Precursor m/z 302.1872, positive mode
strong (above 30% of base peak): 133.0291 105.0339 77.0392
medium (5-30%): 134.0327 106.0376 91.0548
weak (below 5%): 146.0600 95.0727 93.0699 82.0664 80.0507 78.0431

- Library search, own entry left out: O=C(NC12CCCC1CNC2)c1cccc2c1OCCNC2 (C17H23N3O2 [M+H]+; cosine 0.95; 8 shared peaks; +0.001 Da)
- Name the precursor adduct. [M+H]+
- Proposed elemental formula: C17H23N3O2
- Fragment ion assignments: 133.0291 C8H5O2+; 105.0339 C7H5O+; 77.0392 C6H5+
- What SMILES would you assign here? N1CCOc2c(cccc2C(=O)NC2CC(N)C23CCC3)C1
- Which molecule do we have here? N-{3-aminospiro[3.3]heptan-1-yl}-2,3,4,5-tetrahydro-1,4-benzoxazepine-9-carboxamide
- MS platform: Bruker timsTOF Pro 2
- Energy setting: 60 eV
- CCS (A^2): 176.2
